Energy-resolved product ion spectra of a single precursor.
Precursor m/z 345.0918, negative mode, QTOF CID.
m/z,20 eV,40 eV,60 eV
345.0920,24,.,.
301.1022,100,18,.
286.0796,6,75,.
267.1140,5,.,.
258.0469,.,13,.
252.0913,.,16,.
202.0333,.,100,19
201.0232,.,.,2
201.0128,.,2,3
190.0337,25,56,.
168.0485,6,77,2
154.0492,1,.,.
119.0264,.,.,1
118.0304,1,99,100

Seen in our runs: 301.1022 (C16H17N2O2S-) tops the low-energy scan, 118.0304 (C7H4NO-) tops the high-energy scan.
ADDUCT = [M-H]-
FRAGMENTS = 301.1022 C16H17N2O2S-; 286.0796 C15H14N2O2S-; 258.0469 C13H10N2O2S-; 202.0333 C11H8NOS-; 190.0337 C10H8NOS-; 118.0304 C7H4NO-
FORMULA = C17H18N2O4S
SMILES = c1cc(-c2ncc(C(=O)N3CCCCC3C(=O)O)s2)ccc1OC
